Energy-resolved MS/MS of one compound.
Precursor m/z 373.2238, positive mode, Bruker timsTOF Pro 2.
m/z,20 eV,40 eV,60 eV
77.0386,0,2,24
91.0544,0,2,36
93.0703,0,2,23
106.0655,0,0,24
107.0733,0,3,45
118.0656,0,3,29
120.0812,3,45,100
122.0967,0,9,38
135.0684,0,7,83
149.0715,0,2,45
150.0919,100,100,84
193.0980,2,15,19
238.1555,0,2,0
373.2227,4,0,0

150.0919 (C9H12NO+) dominates at low energy and 120.0812 (C8H10N+) at high energy.
Q: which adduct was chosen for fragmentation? [M+H]+
Peak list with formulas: 193.0980 C10H13N2O2+; 150.0919 C9H12NO+; 149.0715 C8H9N2O+; 122.0967 C8H12N+; 120.0812 C8H10N+; 118.0656 C8H8N+; 107.0733 C7H9N+; 106.0655 C7H8N+
Which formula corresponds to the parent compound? C20H28N4O3
Top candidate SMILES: COc1nc(C)cc(C)c1CN(C)C(=O)c1nn(C)c2c1CC(C)OC2C
